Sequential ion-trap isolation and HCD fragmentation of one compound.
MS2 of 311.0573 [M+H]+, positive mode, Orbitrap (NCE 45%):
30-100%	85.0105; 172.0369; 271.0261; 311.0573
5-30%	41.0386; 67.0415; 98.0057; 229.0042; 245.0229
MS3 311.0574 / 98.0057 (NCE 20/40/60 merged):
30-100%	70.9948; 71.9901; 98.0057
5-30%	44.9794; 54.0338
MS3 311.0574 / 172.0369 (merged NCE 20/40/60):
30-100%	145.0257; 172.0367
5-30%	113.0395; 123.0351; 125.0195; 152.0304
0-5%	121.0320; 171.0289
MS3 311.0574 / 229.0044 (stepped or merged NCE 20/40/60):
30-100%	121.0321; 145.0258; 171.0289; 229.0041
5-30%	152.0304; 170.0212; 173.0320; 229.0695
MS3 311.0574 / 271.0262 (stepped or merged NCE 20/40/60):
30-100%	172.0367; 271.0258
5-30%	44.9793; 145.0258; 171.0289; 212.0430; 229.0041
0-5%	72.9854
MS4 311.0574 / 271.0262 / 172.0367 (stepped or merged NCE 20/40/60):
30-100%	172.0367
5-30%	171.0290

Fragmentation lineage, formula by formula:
C13H10F3N4S+, minus C3H4 gives C10H6F3N4S+
{"formula": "C13H9F3N4S", "smiles": "c1ccc(C(F)(F)F)cc1-c1nnc2sc(C3CC3)nn12"}
